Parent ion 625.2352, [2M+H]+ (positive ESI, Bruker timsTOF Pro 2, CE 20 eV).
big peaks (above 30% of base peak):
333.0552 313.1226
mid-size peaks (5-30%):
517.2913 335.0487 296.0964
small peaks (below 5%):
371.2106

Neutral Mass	312.1144
Formula	C14H20N2O4S
Fragments	296.0964 C14H18NO4S+
Groups	amide, sulfonamide, benzene ring
Smiles	CCOc1ccc(S(=O)(=O)NC2CCCC2C(N)=O)cc1
